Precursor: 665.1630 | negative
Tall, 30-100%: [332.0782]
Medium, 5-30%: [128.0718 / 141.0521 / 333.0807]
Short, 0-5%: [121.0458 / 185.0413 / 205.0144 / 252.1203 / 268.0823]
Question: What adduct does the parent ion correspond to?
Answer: [2M-H]-
Question: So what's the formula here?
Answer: C14H17F2NO4S
Question: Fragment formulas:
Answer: 141.0521 C8H7F2-, 128.0718 C6H10NO2-
Question: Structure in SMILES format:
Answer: O=C(O)C1CCCCN1S(=O)(=O)Cc1ccc(C(F)F)cc1
Question: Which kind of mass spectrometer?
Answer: Bruker timsTOF Pro 2
Question: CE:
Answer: stepped 20/40/60 eV
Question: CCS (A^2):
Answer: 242.1
